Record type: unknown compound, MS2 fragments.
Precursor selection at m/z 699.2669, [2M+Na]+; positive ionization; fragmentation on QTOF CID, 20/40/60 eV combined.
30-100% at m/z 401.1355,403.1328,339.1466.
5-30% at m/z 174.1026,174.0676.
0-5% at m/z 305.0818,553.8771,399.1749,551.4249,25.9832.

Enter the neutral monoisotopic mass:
338.1379
Precursor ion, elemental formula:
C36H36N8NaO6+
MS2 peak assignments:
174.0676 C9H8N3O+
Looking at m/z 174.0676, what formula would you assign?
C9H8N3O+
Molecular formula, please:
C18H18N4O3
How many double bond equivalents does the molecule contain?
12
Notes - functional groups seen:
carboxylic acid; amide; benzene ring; pyrazole; pyrimidine
Top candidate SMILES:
Cc1cc(C)n2ncc(C(=O)NCC(C(=O)O)c3ccccc3)c2n1
